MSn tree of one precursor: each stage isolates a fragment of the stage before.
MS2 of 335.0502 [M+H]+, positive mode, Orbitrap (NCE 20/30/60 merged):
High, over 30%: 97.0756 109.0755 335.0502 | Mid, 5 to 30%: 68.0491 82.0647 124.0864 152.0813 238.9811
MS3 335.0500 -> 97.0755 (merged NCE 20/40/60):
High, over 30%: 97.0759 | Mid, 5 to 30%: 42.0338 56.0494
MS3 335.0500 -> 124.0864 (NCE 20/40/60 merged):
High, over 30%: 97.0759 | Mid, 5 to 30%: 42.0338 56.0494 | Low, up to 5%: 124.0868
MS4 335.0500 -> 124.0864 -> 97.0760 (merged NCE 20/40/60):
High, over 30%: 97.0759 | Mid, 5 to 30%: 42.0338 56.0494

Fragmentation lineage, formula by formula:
C14H16BrN4O+ -(C9H7BrN2O)-> C5H9N2+
C14H16BrN4O+ -(C8H6BrNO)-> C6H10N3+ -(CHN)-> C5H9N2+
- Top-ranked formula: C14H15BrN4O
- Which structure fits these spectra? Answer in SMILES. Cc1cc(C)n(CC(=O)NN=Cc2cccc(Br)c2)n1
